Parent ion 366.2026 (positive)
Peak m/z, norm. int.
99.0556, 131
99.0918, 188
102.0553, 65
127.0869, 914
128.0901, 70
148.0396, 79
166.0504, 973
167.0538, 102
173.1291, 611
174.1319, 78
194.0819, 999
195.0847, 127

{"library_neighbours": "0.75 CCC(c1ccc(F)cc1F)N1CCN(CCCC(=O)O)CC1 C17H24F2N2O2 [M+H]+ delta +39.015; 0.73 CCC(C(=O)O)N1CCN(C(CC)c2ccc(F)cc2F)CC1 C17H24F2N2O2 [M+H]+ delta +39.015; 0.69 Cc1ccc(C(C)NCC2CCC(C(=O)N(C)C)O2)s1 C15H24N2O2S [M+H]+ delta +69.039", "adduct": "[M+H]+", "candidate_formulas": "C18H27N3O5 (+0.7 ppm), C9H26F3N9OS (+5.5 ppm), C22H27N3S (+7.5 ppm), C14H23N9O3 (+8.0 ppm), C20H29FNO2P (+9.1 ppm); 44 CHNOPSFCl formulas within 10 ppm", "formula": "C18H27N3O5", "smiles": "CCOC(=O)c1c(C)[nH]c(C(=O)N2CCCN(C(=O)OCC)CC2)c1C", "name": "ethyl 4-[4-(ethoxycarbonyl)-3,5-dimethyl-1H-pyrrole-2-carbonyl]-1,4-diazepane-1-carboxylate", "instrument": "Bruker timsTOF Pro 2", "collision_energy": "40 eV", "ccs": "186.9"}
